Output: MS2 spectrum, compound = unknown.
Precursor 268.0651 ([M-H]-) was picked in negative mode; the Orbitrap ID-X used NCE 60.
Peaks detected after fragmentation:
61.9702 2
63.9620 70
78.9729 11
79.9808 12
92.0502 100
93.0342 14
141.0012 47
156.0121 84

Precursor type [M-H]-; M(neutral) = 268.0651 + 1.0073 = 269.0724 Da.
Exam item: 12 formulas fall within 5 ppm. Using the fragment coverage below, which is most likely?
C10H9F2N5O2 -0.2 ppm, 58%
C12H15NO4S +0.7 ppm, 100%
C9H16FNO5S -3.5 ppm, 100%
C7H16ClN5O2S +3.9 ppm, 100%
C9H13F2NO6 +4.8 ppm, 72%
Result: C12H15NO4S (+0.7 ppm, RDBE 6). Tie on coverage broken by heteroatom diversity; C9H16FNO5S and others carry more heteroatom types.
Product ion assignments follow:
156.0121 C6H6NO2S-, loss of C6H8O2
141.0012 C6H5O2S-, loss of C6H9NO2
93.0342 C6H5O-, loss of C6H9NO3S
92.0502 C6H6N-, loss of C6H8O4S
79.9808 H2NO2S-, loss of C12H12O2
78.9729 HNO2S-, loss of C12H13O2
63.9620 O2S-, loss of C12H14NO2
Formula C12H15NO4S - structure O=C(O)C1(NS(=O)(=O)c2ccccc2)CCCC1.
